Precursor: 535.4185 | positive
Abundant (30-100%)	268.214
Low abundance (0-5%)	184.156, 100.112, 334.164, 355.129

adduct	[2M+H]+
formula	C13H25N5O
smiles	CC(C)CC(=O)N(CCc1nn[nH]n1)CC(C)(C)C
name	N-(2,2-dimethylpropyl)-3-methyl-N-[2-(2H-1,2,3,4-tetrazol-5-yl)ethyl]butanamide
instrument	Bruker timsTOF Pro 2
collision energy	20 eV
ccs	227.6
